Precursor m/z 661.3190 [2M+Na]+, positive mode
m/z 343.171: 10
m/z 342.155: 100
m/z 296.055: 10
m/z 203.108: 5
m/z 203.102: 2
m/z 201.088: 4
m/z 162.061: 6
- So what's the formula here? C15H21N5O3
- Interpreted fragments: 342.155 C15H21N5NaO3+
- Canonical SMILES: CCn1cc(OC2COCC2NC(=O)c2n[nH]c(C)c2C)cn1
- Which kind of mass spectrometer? Bruker timsTOF Pro 2
- CE: 60 eV
- CCS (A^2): 247.0
